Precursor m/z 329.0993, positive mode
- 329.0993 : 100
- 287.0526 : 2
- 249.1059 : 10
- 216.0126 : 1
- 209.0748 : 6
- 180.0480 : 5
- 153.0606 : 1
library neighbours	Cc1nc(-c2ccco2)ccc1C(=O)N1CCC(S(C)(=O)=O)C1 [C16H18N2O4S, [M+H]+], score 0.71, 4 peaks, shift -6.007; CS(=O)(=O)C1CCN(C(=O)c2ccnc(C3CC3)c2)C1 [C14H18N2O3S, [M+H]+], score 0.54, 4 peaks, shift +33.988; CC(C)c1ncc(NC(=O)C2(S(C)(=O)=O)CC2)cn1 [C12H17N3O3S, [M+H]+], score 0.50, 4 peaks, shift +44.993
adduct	[M+H]+
formula	C14H20N2O3S2
fragments	249.1059 C13H17N2OS+; 209.0748 C10H13N2OS+; 180.0480 C9H10NOS+
name	2-(cyclopropylmethyl)-5-(3-methanesulfonylpyrrolidine-1-carbonyl)-4-methyl-1,3-thiazole
smiles	Cc1nc(CC2CC2)sc1C(=O)N1CCC(S(C)(=O)=O)C1
instrument	Orbitrap ID-X
collision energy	20% (normalized)
